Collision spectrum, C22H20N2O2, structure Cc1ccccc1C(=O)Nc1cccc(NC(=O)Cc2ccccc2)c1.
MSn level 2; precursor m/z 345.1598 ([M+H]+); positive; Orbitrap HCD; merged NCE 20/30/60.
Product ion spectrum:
65.0382:2 91.0538:50 107.0487:2 109.0643:14 110.0597:2 119.0488:98 135.0550:9 227.1179:14 253.0971:20 327.1489:19 345.1595:100
